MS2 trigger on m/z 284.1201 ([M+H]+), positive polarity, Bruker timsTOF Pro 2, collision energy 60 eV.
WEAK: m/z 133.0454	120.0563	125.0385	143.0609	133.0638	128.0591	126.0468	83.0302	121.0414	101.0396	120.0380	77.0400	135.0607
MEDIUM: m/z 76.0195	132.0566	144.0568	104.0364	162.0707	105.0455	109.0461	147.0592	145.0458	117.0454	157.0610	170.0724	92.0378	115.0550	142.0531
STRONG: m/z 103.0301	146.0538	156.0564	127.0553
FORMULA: C16H14FN3O
SMILES: N#Cc1ccnc(N2CC(O)CC2c2ccc(F)cc2)c1
